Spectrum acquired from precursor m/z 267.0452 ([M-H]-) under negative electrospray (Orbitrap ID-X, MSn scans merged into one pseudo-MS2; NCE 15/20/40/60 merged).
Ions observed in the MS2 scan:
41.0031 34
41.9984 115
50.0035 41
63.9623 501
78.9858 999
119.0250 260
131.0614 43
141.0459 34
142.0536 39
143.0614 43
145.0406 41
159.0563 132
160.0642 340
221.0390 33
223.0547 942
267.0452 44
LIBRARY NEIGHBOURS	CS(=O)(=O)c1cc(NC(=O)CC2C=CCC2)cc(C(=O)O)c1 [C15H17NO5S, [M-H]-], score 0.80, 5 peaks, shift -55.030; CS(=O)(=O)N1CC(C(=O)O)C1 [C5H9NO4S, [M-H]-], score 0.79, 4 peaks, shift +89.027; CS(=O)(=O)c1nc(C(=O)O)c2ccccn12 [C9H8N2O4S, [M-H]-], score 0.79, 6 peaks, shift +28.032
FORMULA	C11H12N2O4S
PRECURSOR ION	C11H11N2O4S-
FRAGMENTS	223.0547 C10H11N2O2S-; 160.0642 C9H8N2O-; 159.0563 C9H7N2O-; 143.0614 C9H7N2-; 142.0536 C9H6N2-; 131.0614 C8H7N2-; 78.9858 CH3O2S-; 63.9623 O2S-
GROUPS	carboxylic acid; sulfone; pyrimidine; alkyne
SMILES	n1cc(C#CCCCC(=O)O)cnc1S(C)(=O)=O
